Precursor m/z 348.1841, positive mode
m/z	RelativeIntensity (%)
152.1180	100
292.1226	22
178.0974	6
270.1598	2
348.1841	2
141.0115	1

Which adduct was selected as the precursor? [M+H]+
So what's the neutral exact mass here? 347.1780
Which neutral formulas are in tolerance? C17H25N5OS (-3.3 ppm), C13H27F2NO7 (+3.6 ppm), C17H31ClNO2P (-3.7 ppm), C18H31Cl2NO (-4.2 ppm); 20 CHNOPSFCl formulas within 5 ppm
What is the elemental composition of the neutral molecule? C17H25N5OS
Compound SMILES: CC(C)(C)n1cncc1C1CCCN(C(=O)NCc2nccs2)C1
Instrument: Orbitrap ID-X
Which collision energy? NCE 20%
